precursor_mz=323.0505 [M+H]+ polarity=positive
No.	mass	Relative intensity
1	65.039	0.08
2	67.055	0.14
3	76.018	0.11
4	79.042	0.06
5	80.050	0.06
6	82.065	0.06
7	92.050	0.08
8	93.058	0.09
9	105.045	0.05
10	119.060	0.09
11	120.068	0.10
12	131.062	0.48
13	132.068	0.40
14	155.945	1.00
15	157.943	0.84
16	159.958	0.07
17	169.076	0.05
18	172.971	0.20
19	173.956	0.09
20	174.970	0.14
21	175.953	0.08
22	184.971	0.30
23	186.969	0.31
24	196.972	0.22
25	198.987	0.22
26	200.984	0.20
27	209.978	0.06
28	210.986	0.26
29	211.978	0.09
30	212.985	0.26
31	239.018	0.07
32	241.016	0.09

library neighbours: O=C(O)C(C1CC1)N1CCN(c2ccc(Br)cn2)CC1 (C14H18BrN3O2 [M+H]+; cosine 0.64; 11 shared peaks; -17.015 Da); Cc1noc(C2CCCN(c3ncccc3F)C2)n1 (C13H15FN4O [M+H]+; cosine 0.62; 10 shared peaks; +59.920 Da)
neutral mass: 322.0429
formula: C13H15BrN4O
name: 4-bromo-2-[3-(3-methyl-1,2,4-oxadiazol-5-yl)piperidin-1-yl]pyridine
smiles: Cc1noc(C2CCCN(c3cc(Br)ccn3)C2)n1
instrument: Bruker timsTOF Pro 2
collision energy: 60 eV
ccs: 160.9
